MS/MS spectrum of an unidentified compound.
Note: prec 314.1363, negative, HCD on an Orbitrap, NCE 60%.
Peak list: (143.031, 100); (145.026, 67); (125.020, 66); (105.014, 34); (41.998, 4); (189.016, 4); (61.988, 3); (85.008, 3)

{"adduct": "[M-H]-", "formula": "C16H20F3NO2", "smiles": "CC(C)(NC(=O)c1ccc(C(F)F)c(F)c1)C1CCOCC1"}
